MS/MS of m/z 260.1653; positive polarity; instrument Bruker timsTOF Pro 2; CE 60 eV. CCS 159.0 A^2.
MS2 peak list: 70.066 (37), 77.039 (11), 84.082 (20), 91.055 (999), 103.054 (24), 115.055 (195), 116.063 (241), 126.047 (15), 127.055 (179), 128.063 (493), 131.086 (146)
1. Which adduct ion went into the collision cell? [M+H]+
2. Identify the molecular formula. C16H21NO2
3. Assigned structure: C=CCCCNC(=O)C1(O)CCc2ccccc2C1
